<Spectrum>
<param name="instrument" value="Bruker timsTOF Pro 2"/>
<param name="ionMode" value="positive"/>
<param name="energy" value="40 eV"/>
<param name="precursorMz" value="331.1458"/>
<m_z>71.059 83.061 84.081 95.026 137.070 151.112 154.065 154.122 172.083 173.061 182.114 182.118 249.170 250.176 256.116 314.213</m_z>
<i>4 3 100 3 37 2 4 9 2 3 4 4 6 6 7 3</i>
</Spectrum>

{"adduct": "[M+Na]+", "neutral_mass": "308.1558", "precursor_ion": "C16H24N2NaO2S+", "fragments": "154.122 C9H16NO+, 137.070 C5H10N2NaO+, 84.081 C5H10N+, 83.061 C4H7N2+, 71.059 C3H7N2+", "diagnostic_ions": "84.081 = tetrahydropyridinium (piperidine type)", "formula": "C16H24N2O2S", "rdbe": "6", "groups": "amide; tertiary amine; thioether; benzene ring; piperidine", "smiles": "CNC(=O)C1CCCN(CCOc2ccc(SC)cc2)C1"}
